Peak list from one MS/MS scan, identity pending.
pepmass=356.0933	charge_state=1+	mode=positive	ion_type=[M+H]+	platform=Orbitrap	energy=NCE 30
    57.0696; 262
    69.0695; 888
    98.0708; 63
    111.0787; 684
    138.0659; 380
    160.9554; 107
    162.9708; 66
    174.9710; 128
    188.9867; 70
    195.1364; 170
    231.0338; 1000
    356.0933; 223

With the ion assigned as [M+H]+, the free molecule has mass 356.0933 - 1.0073 = 355.0860.
Elemental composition C16H19Cl2N3O2 (+1.7 ppm, RDBE 8), picked from 55 formulas within 5 ppm.
Product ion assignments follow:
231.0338 C11H13Cl2O+, loss of C5H7N3O
195.1364 C10H17N3O+, loss of C6H3Cl2O
174.9710 C7H5Cl2O+, loss of C9H15N3O
162.9708 C6H5Cl2O+, loss of C10H15N3O
160.9554 C6H3Cl2O+, loss of C10H17N3O
138.0659 C6H8N3O+, loss of C10H12Cl2O
111.0787 C5H9N3+, loss of C11H11Cl2O2
69.0695 C5H9+, loss of C11H11Cl2N3O2
57.0696 C4H9+, loss of C12H11Cl2N3O2; butyl cation
Parts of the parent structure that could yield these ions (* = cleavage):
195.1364 *C(C(=O)C(C)(C)C)n1nc(C)nc1C
174.9710 *C(*)Oc1ccc(Cl)cc1Cl
162.9708 *Oc1ccc(Cl)cc1Cl
160.9554 *Oc1ccc(Cl)cc1Cl
Best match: 1-(2,4-dichlorophenoxy)-1-(3,5-dimethyl-1H-1,2,4-triazol-1-yl)-3,3-dimethyl-2-butanone (C16H19Cl2N3O2), SMILES Cc1nc(C)n(C(Oc2ccc(Cl)cc2Cl)C(=O)C(C)(C)C)n1
